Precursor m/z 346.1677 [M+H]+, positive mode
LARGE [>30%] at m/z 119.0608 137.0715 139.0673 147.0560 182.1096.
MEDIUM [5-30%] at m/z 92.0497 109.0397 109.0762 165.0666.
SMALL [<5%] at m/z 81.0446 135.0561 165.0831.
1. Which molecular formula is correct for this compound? C17H20FN5O2
2. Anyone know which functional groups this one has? amide; pyridine; piperazine; pyrazole; aryl fluoride
3. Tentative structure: O=C(c1c[nH]nc1C1CCOC1)N1CCN(c2ccc(F)cn2)CC1
4. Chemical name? 1-(5-fluoropyridin-2-yl)-4-[3-(oxolan-3-yl)-1H-pyrazole-4-carbonyl]piperazine
5. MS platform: Bruker timsTOF Pro 2
6. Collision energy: 40 eV
7. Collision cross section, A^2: 177.9
